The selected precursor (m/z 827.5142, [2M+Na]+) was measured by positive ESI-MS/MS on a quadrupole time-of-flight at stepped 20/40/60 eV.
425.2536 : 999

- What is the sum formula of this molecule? C22H34N4O3
- Sum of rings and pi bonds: 8
